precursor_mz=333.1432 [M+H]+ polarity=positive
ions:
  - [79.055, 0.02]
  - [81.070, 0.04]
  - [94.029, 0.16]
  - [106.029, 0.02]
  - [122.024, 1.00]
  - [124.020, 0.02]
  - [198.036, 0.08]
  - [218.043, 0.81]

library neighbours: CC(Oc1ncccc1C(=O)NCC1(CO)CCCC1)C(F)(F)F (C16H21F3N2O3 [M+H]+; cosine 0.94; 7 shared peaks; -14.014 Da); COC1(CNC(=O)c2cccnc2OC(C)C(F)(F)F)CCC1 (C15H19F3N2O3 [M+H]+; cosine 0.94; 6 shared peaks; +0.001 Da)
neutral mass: 332.1348
formula: C15H19F3N2O3
fragments: 218.043 C9H7F3NO2+, 198.036 C9H6F2NO2+, 122.024 C6H4NO2+, 94.029 C5H4NO+, 81.070 C6H9+
smiles: CC(Oc1ncccc1C(=O)NCC1(CO)CCC1)C(F)(F)F
name: N-{[1-(hydroxymethyl)cyclobutyl]methyl}-2-[(1,1,1-trifluoropropan-2-yl)oxy]pyridine-3-carboxamide
instrument: Bruker timsTOF Pro 2
collision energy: 40 eV
